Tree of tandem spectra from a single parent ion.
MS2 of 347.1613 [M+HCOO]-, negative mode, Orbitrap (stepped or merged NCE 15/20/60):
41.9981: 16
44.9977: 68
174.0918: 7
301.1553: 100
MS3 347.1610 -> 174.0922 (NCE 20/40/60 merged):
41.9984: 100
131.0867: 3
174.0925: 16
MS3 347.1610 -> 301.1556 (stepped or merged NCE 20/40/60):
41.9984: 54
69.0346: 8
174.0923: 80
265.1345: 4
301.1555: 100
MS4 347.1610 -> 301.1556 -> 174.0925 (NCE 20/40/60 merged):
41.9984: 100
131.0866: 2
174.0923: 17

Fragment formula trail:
C18H23N2O5- -(C7H11NO4)-> C11H12NO-
C18H23N2O5- -(CH2O2)-> C17H21N2O3- -(C6H9NO2)-> C11H12NO-
- So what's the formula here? C17H22N2O3
- Suggested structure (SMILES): C1CC(O)(C(N)=O)CCN1C(=O)C1(Cc2ccccc2)CC1
